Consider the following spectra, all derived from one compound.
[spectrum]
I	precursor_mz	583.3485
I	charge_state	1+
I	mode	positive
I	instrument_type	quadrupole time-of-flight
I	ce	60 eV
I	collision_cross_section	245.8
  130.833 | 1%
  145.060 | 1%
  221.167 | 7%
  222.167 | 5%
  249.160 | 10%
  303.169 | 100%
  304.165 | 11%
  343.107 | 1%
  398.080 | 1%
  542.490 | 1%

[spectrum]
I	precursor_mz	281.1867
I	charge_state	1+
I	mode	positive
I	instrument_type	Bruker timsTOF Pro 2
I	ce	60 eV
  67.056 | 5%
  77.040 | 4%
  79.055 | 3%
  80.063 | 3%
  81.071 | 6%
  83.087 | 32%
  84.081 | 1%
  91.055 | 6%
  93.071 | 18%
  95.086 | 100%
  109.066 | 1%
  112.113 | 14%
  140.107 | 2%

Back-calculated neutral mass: 280.1796 from 583.3485 as [2M+Na]+, 280.1794 from 281.1867 as [M+H]+.
{"formula": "C15H24N2O3", "fragments": "from the [2M+Na]+ precursor, 303.169 C15H24N2NaO3+, 249.160 C14H21N2O2+", "name": "methyl 1-({[(cyclopent-3-en-1-yl)carbamoyl]amino}methyl)cyclohexane-1-carboxylate", "smiles": "COC(=O)C1(CNC(=O)NC2CC=CC2)CCCCC1"}
